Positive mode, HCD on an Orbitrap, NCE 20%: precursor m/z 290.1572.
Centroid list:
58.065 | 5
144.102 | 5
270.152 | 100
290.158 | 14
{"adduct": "[M+H]+", "formula": "C14H21F2NO3", "precursor_ion": "C14H22F2NO3+", "fragments": "270.152 C14H21FNO3+, 144.102 C7H14NO2+, 58.065 C3H8N+", "neutral_losses": "FH (hydrogen fluoride) to 270.152", "smiles": "O=C(O)CC1CCN(C(=O)C2CCC(F)(F)CC2)CC1", "name": "2-[1-(4,4-difluorocyclohexanecarbonyl)piperidin-4-yl]acetic acid"}
